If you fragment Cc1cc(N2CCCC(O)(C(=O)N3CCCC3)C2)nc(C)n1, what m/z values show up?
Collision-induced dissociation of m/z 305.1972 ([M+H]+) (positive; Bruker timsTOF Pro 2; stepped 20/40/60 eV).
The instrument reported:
ion 206.129: 100 "C11H16N3O+"
ion 305.198: 58 "C16H25N4O2+"
ion 150.103: 12 "C8H12N3+"
ion 124.077: 6 "C7H10NO+"
ion 136.087: 5 "C7H10N3+"
ion 109.076: 3 "C6H9N2+"
ion 96.081: 3 "C6H10N+"
ion 178.134: 2 "C10H16N3+"
